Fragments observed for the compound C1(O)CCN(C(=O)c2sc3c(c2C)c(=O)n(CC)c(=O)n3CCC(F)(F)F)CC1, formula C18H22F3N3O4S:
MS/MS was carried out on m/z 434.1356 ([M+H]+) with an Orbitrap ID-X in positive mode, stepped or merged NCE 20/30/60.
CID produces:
STRONG: 262.015 [C10H7F3NO2S+]	333.051 [C13H12F3N2O3S+]	165.996 | MEDIUM: 84.081 [C5H10N+]	434.135 [C18H23F3N3O4S+]	128.070 [C6H10NO2+]	242.009	67.054 [C5H7+]	237.033	184.007	56.049 [C3H6N+]	110.006	110.060 [C6H8NO+] | WEAK: 77.020 [C3H3F2+]	162.053	57.034 [C3H5O+]	164.074	234.020
